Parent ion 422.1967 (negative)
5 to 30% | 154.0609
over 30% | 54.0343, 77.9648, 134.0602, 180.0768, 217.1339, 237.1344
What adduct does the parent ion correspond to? [M+Cl]-
Provide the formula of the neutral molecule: C20H29N5O3
Annotate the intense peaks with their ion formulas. 217.1339 C13H17N2O-, 54.0343 C3H4N-
Class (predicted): Piperazines
Can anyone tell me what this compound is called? urapidil
Structure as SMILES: COc1ccccc1N1CCN(CCCNc2cc(=O)n(C)c(=O)n2C)CC1
Which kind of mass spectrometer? Orbitrap ID-X
Which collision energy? NCE 60
